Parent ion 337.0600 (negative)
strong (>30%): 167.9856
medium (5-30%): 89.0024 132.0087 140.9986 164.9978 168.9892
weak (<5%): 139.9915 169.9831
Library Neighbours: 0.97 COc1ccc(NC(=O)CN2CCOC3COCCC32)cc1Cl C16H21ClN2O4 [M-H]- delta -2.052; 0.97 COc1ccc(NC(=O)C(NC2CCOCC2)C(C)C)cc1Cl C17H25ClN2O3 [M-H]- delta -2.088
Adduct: [M-H]-
Neutral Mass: 338.0669
Candidate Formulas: C15H15ClN2O5 (+1.0 ppm), C10H18ClF3N2O3S (-1.8 ppm), C17H14N4S2 (+3.8 ppm), C11H11ClN8O3 (+8.9 ppm), C12H19ClN2O5S (-9.0 ppm); 109 CHNOPSFCl formulas within 10 ppm
Formula: C15H15ClN2O5
Precursor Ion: C15H14ClN2O5-
Fragments: 167.9856 C7H3ClNO2-, 132.0087 C7H2NO2-, 89.0024 C6HO-
Smiles: CC(C)c1cc(C(=O)Nc2ccc(OCC(=O)O)c(Cl)c2)on1
Instrument: Bruker timsTOF Pro 2
Collision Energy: 60 eV
Ccs: 194.7
